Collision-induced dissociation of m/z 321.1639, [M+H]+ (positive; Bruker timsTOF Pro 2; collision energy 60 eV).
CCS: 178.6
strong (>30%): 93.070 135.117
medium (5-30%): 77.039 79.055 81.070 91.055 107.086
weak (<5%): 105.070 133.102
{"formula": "C17H24N2O2S", "smiles": "Cc1cc(NC(=O)C(C)SC23CC4CC(CC(C4)C2)C3)no1"}
